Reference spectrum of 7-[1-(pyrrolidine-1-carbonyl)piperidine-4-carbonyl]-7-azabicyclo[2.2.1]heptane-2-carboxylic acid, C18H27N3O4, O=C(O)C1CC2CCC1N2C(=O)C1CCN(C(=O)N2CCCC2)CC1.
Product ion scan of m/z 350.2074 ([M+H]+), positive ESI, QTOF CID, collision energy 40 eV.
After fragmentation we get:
strong (>30%): 98.060 [C5H8NO+] 112.076 [C6H10NO+] 124.076 [C7H10NO+]
medium (5-30%): 84.081 [C5H10N+] 110.060 [C6H8NO+] 142.086 [C7H12NO2+] 217.134 [C13H17N2O+] 235.144 [C13H19N2O2+]
Ion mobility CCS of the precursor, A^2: 179.4
